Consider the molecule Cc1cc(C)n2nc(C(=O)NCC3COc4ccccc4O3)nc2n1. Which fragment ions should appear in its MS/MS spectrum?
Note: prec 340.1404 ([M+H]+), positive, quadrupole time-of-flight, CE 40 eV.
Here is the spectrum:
strong (>30%): 175.0621 174.0920
medium (5-30%): 340.1409 232.1197 192.0877 162.0917 149.0827 149.0607 121.0651 121.0290 119.0493 109.0288 107.0609 106.0651 91.0546
weak (<5%): 148.0747
CCS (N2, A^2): 172.9
